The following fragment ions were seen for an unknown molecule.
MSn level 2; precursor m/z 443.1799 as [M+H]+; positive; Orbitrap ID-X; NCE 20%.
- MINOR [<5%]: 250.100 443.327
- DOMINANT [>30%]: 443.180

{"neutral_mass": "442.1729", "precursor_ion": "C22H22F3N6O+", "formula": "C22H21F3N6O", "smiles": "C1CN(c2ccc(Nc3cccc(C)n3)nn2)CCN1C(=O)c1cccc(C(F)(F)F)c1"}
